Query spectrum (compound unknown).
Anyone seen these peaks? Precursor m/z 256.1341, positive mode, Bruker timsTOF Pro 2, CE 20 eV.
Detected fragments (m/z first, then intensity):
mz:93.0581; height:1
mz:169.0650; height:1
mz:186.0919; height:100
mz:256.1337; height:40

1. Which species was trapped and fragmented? [M+H]+
2. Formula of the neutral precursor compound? C16H17NO2
3. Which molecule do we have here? N-(3-phenoxyphenyl)butanamide
4. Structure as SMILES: CCCC(=O)Nc1cccc(Oc2ccccc2)c1
